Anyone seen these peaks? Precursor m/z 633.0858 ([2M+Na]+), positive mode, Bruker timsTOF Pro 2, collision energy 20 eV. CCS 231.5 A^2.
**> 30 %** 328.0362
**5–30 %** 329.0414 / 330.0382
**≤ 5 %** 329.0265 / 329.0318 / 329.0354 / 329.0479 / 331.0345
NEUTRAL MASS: 305.0470
FORMULA: C13H11N3O4S
FRAGMENTS: 328.0362 C13H11N3NaO4S+
SMILES: O=C(O)CSc1nnc(-c2ccco2)n1Cc1ccco1
